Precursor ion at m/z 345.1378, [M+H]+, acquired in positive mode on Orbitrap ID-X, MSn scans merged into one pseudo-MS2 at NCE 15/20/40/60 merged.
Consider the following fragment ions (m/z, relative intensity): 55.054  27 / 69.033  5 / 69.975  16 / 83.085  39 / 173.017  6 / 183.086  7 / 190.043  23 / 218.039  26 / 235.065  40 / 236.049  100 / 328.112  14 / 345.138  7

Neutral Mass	344.1307
Formula	C17H20N4O2S
Smiles	NC(=O)c1nc(Nc2ccccc2)sc1NC(=O)C1CCCCC1
